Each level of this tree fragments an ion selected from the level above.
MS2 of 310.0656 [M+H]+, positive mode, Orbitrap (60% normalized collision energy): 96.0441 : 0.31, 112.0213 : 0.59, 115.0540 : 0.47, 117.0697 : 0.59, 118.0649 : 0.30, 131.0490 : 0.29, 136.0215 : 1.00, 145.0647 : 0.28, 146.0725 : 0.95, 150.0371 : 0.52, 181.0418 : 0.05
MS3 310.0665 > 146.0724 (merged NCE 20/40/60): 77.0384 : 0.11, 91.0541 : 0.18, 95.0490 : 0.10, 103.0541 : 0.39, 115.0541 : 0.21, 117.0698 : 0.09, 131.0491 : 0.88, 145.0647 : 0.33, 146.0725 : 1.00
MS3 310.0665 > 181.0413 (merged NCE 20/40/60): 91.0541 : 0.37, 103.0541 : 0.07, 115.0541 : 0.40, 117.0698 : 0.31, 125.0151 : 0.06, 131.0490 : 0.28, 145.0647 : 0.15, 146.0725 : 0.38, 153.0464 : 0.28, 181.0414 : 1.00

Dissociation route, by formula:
C15H17ClNO2S+ -(C5H7NOS)-> C10H10ClO+
Candidate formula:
C15H16ClNO2S
Putative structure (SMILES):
Cc1cc(OCC(O)CSc2ccccn2)ccc1Cl
